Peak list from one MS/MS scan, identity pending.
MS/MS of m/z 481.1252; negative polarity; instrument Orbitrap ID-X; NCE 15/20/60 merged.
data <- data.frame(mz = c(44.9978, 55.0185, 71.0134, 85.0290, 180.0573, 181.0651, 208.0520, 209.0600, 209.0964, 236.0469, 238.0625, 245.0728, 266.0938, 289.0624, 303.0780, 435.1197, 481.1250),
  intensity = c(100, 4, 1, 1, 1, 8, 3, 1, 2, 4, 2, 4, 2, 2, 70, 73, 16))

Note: [M+HCOO]- assumed; M = 481.1252 - 44.9982 = 436.1270 Da.
Candidates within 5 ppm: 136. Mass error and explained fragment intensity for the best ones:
C19H25ClN6S2 -0.2 ppm, 74%
C13H18F2N8O7 +0.8 ppm, 74%
C18H17N10O2P -0.8 ppm, 74%
C22H25ClO7 -4.3 ppm, 100%
Most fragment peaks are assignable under C22H25ClO7, so it is kept (-4.3 ppm, RDBE 10).
Annotated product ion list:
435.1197 C22H24ClO7-, loss of formic acid from the adduct (CH2O2)
303.0780 C17H16ClO3-, loss of C6H10O6
245.0728 C15H14ClO-, loss of C8H12O8
181.0651 C13H9O-, loss of C10H17ClO8
55.0185 C3H3O-, loss of C20H23ClO8
Name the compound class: Benzenoids > Benzene and substituted derivatives > Diphenylmethanes
The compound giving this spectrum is Ertugliflozin, C22H25ClO7, SMILES C1(O)C(O)C2(CO)COC(c3ccc(Cl)c(Cc4ccc(OCC)cc4)c3)(O2)C1O.
